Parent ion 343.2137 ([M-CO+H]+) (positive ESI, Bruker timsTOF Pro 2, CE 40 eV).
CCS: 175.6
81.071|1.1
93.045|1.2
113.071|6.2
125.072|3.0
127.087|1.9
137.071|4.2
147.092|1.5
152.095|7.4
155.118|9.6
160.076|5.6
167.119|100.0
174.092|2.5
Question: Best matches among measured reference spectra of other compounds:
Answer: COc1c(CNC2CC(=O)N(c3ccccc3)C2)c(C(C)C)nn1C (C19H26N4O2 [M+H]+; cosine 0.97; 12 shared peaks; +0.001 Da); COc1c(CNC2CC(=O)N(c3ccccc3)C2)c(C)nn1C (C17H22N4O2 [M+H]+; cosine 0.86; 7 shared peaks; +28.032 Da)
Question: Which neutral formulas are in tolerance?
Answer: C20H26N4O3 (+2.3 ppm), C14H27N8O2P (+5.1 ppm), C15H32FN2O5P (-5.3 ppm), C16H32ClFN2O4 (-5.7 ppm); 55 CHNOPSFCl formulas within 10 ppm
Question: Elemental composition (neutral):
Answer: C20H26N4O3
Question: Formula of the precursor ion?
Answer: C19H27N4O2+
Question: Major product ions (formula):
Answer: 167.119 C9H15N2O+; 160.076 C10H10NO+; 152.095 C8H12N2O+; 137.071 C7H9N2O+; 113.071 C5H9N2O+
Question: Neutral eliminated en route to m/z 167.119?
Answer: C10H12N2O
Question: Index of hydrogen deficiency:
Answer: 10
Question: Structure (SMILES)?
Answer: Cc1nn(C)c(C)c1CCC(=O)N1CCN(C(=O)c2ccccc2O)CC1
Question: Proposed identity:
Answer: 1-[4-(2-hydroxybenzoyl)piperazin-1-yl]-3-(1,3,5-trimethyl-1H-pyrazol-4-yl)propan-1-one
